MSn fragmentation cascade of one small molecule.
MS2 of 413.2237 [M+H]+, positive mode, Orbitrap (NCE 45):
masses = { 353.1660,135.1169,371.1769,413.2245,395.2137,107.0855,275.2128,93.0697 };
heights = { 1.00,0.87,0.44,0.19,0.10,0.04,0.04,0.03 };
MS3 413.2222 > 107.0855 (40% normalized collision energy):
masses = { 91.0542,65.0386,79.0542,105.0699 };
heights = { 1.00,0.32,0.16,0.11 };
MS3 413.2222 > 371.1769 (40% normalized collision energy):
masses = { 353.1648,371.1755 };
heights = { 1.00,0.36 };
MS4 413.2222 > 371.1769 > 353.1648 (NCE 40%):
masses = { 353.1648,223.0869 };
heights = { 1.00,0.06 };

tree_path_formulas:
C27H29N2O2+ -(C19H18N2O2)-> C8H11+
C27H29N2O2+ -(C3H6)-> C24H23N2O2+ -(H2O)-> C24H21N2O+
Question: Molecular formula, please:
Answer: C27H28N2O2
Question: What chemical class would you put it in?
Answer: Organoheterocyclic compounds > Benzimidazoles > Phenylbenzimidazoles
Question: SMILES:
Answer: c1cc(C=Cc2ccc(C(C)(C)O)cc2)cc2ncn(-c3ccc(OC(C)C)cc3)c12
Question: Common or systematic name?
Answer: (E)-LHF-535
